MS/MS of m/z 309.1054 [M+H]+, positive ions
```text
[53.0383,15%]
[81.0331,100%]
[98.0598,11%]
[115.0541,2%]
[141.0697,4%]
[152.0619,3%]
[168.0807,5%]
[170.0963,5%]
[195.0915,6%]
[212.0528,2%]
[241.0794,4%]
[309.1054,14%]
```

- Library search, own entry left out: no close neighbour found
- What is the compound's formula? C18H16N2OS
- Write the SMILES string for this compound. S=C(NCc1ccco1)Nc1ccc(-c2ccccc2)cc1
- Instrument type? Orbitrap ID-X, MSn scans merged into one pseudo-MS2
- CE: stepped or merged NCE 20/30/40/60
